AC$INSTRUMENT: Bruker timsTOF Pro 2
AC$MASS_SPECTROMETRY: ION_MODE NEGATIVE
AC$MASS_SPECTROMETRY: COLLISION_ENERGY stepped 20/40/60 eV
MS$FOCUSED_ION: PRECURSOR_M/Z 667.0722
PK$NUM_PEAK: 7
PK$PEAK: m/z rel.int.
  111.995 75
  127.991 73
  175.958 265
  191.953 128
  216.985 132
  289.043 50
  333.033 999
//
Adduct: [2M-H]-
Formula: C12H15ClN2O5S
Fragments: 175.958 C5H3ClNO2S-; 111.995 C5H3ClN-
Smiles: CC1(C)CN(S(=O)(=O)c2cncc(Cl)c2)C(C(=O)O)CO1
